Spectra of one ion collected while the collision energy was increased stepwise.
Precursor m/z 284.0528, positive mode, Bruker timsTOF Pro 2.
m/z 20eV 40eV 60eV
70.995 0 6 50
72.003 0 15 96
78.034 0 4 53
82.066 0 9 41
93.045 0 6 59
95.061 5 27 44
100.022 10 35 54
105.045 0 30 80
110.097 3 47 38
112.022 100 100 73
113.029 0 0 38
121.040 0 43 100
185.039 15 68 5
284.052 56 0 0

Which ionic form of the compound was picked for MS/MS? [M+H]+
Product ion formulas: 185.039 C7H9N2O2S+, 113.029 C5H7NS+, 112.022 C5H6NS+, 105.045 C6H5N2+, 100.022 C4H6NS+, 95.061 C5H7N2+, 93.045 C5H5N2+, 78.034 C5H4N+
So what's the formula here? C11H13N3O2S2
Deduced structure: Cc1csc(CNc2ccc(S(C)(=O)=O)nc2)n1
